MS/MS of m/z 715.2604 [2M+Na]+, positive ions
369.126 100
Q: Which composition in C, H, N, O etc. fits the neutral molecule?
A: C18H22N2O3S
Q: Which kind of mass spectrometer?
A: Bruker timsTOF Pro 2
Q: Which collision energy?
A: 20 eV
Q: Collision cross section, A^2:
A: 258.1
